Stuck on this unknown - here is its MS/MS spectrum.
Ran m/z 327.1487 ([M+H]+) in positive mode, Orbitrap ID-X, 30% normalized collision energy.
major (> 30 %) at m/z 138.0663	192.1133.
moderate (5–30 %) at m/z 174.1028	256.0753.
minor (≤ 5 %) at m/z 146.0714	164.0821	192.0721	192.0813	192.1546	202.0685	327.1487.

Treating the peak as [M+H]+ leaves a neutral of 327.1487 - 1.0073 = 326.1414 Da.
5 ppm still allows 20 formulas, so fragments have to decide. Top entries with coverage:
C12H16F2N8O -0.3 ppm, 99%
C14H22N4O3S +0.5 ppm, 99%
C14H20ClFN6 -2.4 ppm, 98%
C9H17F3N8O2 -3.8 ppm, 93%
In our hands C14H22N4O3S and C12H16F2N8O covered the product ions equally; we went with C14H22N4O3S (+0.5 ppm, RDBE 6).
Subformula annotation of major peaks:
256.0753 C10H14N3O3S+, loss of pyrrolidine (C4H9N)
192.1133 C10H14N3O+, loss of C4H9NO2S
174.1028 C10H12N3+, loss of C4H11NO3S
138.0663 C6H8N3O+, loss of C8H15NO2S
Putative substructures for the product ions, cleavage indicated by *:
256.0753 *S(=O)(=O)C1CCN(c2nccc(CO)n2)CC1
192.1133 *C1CCN(c2nccc(CO)n2)CC1
174.1028 *Cc1ccnc(N2CCC(*)CC2)n1
This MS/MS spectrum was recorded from O=S(=O)(C1CCN(c2nccc(CO)n2)CC1)N1CCCC1, which has the formula C14H22N4O3S.
